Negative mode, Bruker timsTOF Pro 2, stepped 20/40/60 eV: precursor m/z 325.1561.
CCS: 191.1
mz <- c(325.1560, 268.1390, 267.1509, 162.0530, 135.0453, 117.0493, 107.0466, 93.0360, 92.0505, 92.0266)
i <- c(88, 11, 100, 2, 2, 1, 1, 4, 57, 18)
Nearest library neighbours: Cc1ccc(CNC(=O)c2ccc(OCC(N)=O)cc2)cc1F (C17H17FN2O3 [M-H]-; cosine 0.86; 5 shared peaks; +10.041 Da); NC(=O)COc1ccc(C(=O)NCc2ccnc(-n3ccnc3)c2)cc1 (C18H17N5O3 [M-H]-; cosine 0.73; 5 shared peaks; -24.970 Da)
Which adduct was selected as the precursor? [M-H]-
Assigned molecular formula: C19H22N2O3
Which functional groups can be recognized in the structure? amide, benzene ring
Annotated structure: c1ccccc1CCC(C)NC(=O)c1ccc(OCC(N)=O)cc1
Putative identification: 4-(carbamoylmethoxy)-N-(4-phenylbutan-2-yl)benzamide
